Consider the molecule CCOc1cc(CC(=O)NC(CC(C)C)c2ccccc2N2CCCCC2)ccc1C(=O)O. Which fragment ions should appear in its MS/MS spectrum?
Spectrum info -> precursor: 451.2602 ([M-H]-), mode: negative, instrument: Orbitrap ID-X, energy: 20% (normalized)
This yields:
abundant (over 30%)	107.0496 [C7H7O-], 135.0807 [C9H11O-], 379.2378 [C24H31N2O2-], 407.2688 [C26H35N2O2-]
less abundant (5 to 30%)	451.2569 [C27H35N2O4-]
